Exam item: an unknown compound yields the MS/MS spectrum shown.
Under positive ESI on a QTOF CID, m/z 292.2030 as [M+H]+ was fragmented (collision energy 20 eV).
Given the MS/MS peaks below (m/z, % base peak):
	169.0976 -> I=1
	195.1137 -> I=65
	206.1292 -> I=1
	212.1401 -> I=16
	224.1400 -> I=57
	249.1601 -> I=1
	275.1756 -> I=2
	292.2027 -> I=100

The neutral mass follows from [M+H]+ as 292.2030 - 1.0073 = 291.1957 Da.
Taking C16H25N3O2 from the 9 candidates at 10 ppm (+3.6 ppm error, RDBE 6).
Main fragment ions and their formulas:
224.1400 C11H18N3O2+, loss of C5H8
212.1401 C10H18N3O2+, loss of C6H8
195.1137 C10H15N2O2+, loss of C6H11N
Possible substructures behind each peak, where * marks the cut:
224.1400 *CNCCN(*)C(=O)c1coc(C(C)(C)C)n1
212.1401 *NCCN(*)C(=O)c1coc(C(C)(C)C)n1
195.1137 *CCN(*)C(=O)c1coc(C(C)(C)C)n1
Everything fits 5-(2-tert-butyl-1,3-oxazole-4-carbonyl)-5,8-diazaspiro[3.6]decane, C16H25N3O2, SMILES CC(C)(C)c1nc(C(=O)N2CCNCCC23CCC3)co1.
